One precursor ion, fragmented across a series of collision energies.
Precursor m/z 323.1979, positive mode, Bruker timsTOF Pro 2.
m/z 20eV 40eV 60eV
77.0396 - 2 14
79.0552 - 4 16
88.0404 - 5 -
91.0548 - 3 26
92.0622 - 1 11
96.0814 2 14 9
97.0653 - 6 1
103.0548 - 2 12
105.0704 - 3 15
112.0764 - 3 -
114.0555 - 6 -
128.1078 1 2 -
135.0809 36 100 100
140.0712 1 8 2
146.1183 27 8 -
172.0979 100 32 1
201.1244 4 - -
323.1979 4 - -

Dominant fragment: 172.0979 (C8H14NO3+) at low energy, 135.0809 (C9H11O+) at high energy.
- Note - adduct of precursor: [M+H]+
- Fragment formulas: 172.0979 C8H14NO3+, 146.1183 C7H16NO2+, 135.0809 C9H11O+, 105.0704 C8H9+, 103.0548 C8H7+, 96.0814 C6H10N+, 92.0622 C7H8+, 91.0548 C7H7+
- Provide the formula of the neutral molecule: C17H26N2O4
- Common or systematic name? 2-(hydroxymethyl)-4-methoxy-N-[(4-methoxy-2-methylphenyl)methyl]-2-methylpyrrolidine-1-carboxamide
- Proposed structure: COc1ccc(CNC(=O)N2CC(OC)CC2(C)CO)c(C)c1
